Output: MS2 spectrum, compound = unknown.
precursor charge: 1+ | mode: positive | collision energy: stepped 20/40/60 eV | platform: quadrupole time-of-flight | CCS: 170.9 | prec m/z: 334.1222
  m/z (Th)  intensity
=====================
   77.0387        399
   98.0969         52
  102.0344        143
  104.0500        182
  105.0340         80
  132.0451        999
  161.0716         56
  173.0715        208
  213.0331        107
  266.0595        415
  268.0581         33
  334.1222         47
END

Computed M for [M+H]+: 334.1222 - 1.0073 = 333.1149
Mass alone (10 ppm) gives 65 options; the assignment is C16H19N3O3S, error +0.6 ppm, RDBE 9.
Major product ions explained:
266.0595 C11H12N3O3S+, loss of C5H8
213.0331 C8H9N2O3S+, loss of C8H11N
132.0451 C8H6NO+, loss of C8H14N2O2S
104.0500 C7H6N+, loss of C9H14N2O3S
102.0344 C7H4N+, loss of C9H16N2O3S
98.0969 C6H12N+, loss of C10H8N2O3S
77.0387 C6H5+, loss of C10H15N3O3S; phenyl
Hit: 1-(1,2-benzoxazol-3-yl)-N-(2-cyanoethyl)-N-(cyclobutylmethyl)methanesulfonamide, C16H19N3O3S, N#CCCN(CC1CCC1)S(=O)(=O)Cc1noc2ccccc12
